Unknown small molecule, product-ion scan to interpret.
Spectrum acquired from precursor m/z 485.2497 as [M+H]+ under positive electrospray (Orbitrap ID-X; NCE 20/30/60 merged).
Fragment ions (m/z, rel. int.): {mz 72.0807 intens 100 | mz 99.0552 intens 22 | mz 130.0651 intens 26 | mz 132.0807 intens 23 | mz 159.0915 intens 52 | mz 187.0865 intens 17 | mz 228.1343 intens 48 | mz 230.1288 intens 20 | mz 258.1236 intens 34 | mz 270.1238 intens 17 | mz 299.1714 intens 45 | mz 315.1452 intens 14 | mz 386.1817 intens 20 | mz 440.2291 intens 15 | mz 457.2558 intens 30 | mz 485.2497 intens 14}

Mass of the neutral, [M+H]+ basis: 485.2497 - 1.0073 = 484.2424 Da
Even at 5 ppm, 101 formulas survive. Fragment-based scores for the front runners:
C18H33N10O4P +0.1 ppm, 100%
C19H33ClN10O3 -0.3 ppm, 94%
C22H34F2N6O2S -1.6 ppm, 100%
C23H35F2N4O3P +1.9 ppm, 81%
C24H32N6O5 -2.1 ppm, 100%
Coverage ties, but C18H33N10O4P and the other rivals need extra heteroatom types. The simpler C24H32N6O5 is right (-2.1 ppm; RDBE 12).
Explaining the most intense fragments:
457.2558 C23H33N6O4+, loss of carbon monoxide (CO)
159.0915 C10H11N2+, loss of C14H22N4O5; tryptophan immonium
132.0807 C9H10N+, loss of C15H23N5O5
130.0651 C9H8N+, loss of C15H25N5O5; indolylmethyl (quinolinium)
72.0807 C4H10N+, loss of C20H23N5O5; valine immonium
Class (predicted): Carboxylic acids and derivatives
It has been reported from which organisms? Gypsophila vaccaria
Assigned: Segetalin b / C24H32N6O5 / CC1NC(=O)C(Cc2c[nH]c3ccccc23)NC(=O)C(C)NC(=O)C(C(C)C)NC(=O)CNC1=O
The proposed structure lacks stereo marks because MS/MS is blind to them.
